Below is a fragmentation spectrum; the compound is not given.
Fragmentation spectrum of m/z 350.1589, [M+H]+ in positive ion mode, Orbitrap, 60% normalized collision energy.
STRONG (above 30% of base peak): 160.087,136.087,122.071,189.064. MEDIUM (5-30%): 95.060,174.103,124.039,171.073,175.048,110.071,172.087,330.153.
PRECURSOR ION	C17H19F3N5+
FRAGMENTS	189.064 C8H8F3N2+, 175.048 C7H6F3N2+, 174.103 C10H12N3+, 171.073 C8H9F2N2+, 160.087 C9H10N3+, 136.087 C7H10N3+, 122.071 C6H8N3+, 95.060 C5H7N2+
FORMULA	C17H18F3N5
SMILES	Cc1ccnc(N2CC3CN(c4ccc(C(F)(F)F)nc4)CC3C2)n1
